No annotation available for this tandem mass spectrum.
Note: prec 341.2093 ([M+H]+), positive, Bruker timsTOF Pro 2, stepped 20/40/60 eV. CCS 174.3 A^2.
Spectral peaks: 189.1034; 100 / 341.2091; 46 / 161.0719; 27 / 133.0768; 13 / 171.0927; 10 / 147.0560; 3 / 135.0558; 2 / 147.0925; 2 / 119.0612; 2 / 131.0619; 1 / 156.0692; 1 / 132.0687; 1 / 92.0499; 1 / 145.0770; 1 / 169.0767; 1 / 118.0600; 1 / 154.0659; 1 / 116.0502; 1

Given [M+H]+, one obtains M = 341.2093 - 1.0073 = 340.2020 Da.
33 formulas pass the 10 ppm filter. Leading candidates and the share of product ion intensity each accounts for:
C15H25FN6O2 -0.8 ppm, 93%
C16H29N4O2P -2.3 ppm, 93%
C18H24N6O +2.5 ppm, 100%
C16H34FO2PS +5.6 ppm, 97%
C15H28N6OS -7.4 ppm, 92%
A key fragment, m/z 92.0499, matches C6H6N+ derived from C18H24N6O and has no counterpart in C16H34FO2PS.
Selected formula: C18H24N6O (error +2.5 ppm, RDBE 10).
Peak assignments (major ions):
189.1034 C11H13N2O+, loss of C7H12N4
171.0927 C11H11N2+, loss of C7H14N4O
161.0719 C9H9N2O+, loss of C9H16N4
133.0768 C8H9N2+, loss of C10H16N4O
These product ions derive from O=C(c1cccnc1N1CCCCC1)N1CCCC(n2ccnn2)C1, molecular formula C18H24N6O.
